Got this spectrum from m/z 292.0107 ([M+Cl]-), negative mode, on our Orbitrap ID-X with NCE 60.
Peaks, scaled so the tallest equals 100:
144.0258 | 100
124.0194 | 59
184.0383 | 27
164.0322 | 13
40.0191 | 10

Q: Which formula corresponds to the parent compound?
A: C10H6F3N3O2
Q: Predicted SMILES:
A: FC(F)(F)c1cccc(-n2cc(C(=O)O)nn2)c1
